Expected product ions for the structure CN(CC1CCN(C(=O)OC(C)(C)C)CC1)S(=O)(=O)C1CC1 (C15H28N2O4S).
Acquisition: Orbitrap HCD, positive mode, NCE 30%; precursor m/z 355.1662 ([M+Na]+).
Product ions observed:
Moderate (5-30%): 194.0639
Major (above 30% of base peak): 70.0646 [C4H8N+] / 162.1020 / 255.1134 [C10H20N2NaO2S+] / 299.1037 [C11H20N2NaO4S+]
